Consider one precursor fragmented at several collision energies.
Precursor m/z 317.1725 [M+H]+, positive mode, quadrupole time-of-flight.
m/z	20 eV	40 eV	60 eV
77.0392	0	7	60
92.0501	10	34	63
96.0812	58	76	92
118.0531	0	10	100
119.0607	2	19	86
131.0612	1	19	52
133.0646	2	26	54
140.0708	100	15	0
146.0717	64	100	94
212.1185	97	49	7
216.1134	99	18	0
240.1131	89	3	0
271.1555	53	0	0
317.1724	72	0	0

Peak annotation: 140.0708 C7H10NO2+, 96.0812 C6H10N+, 92.0501 C6H6N+, 77.0392 C6H5+
Which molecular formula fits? C15H20N6O2
SMILES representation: CNC(=O)CC1(O)CCCN(c2nnnn2-c2ccccc2)C1
